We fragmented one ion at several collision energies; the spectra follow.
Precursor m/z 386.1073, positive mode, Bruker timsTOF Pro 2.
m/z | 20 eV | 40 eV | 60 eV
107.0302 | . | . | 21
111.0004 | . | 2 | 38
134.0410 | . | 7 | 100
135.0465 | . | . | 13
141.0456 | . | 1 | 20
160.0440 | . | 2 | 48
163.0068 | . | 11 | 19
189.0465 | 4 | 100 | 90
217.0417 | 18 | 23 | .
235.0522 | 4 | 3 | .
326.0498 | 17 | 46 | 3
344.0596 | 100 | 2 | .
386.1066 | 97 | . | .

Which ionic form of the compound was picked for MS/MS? [M+H]+
Q: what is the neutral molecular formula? C20H17ClFN3O2
Putative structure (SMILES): CC(C)N(C(=O)c1nn(-c2cccc(F)c2)ccc1=O)c1ccc(Cl)cc1
